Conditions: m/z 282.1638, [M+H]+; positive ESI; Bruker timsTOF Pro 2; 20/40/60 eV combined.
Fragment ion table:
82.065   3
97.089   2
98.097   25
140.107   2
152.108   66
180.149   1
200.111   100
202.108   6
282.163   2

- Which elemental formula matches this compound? C14H23N3OS
- What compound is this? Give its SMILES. CSCCC(=O)N1CCCCC1Cn1cc(C)cn1
